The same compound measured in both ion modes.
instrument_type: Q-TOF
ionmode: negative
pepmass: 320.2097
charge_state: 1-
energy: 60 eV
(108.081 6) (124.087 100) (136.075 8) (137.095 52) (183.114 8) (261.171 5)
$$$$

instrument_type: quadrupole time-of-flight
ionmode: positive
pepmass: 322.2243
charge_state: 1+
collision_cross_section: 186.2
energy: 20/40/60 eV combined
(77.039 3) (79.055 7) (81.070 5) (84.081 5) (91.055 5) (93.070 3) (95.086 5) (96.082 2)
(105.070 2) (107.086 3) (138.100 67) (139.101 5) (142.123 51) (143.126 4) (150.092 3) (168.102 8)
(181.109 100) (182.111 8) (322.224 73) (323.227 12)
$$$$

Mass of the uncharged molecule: 321.2170 from 320.2097 as [M-H]-; 321.2170 from 322.2243 as [M+H]+.
From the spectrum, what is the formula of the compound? C16H27N5O2
Peak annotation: from the [M-H]- precursor, 261.171 C14H21N4O-; 183.114 C9H15N2O2-; 136.075 C8H10NO-; 124.087 C6H10N3-; 108.081 C7H10N-
SMILES: CC(C)(C)c1nc(CNC(=O)N2CCC3(CCOCC3)C2)n[nH]1
